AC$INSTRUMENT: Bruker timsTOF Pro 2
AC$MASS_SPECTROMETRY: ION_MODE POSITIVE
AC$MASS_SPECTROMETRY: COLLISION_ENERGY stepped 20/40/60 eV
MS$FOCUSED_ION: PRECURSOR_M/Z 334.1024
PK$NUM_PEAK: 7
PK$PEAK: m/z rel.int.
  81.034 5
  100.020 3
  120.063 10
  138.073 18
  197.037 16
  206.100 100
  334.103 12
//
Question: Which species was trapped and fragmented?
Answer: [M+H]+
Question: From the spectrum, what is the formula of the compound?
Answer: C15H18ClF2NO3
Question: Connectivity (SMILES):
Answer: O=C(CCCOc1ccccc1Cl)N1CC(F)(F)CC1CO
